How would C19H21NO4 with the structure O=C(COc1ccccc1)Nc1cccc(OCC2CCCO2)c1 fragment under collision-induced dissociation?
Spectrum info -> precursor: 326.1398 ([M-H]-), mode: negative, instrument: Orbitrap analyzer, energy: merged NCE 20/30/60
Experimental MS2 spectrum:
93.034, 100 "C6H5O-"; 268.134, 69 "C17H18NO2-"; 326.138, 51 "C19H20NO4-"; 193.086, 20; 183.068, 15; 182.060, 12; 108.021, 8; 233.081, 4 "C13H13O4-"; 92.050, 3 "C6H6N-"
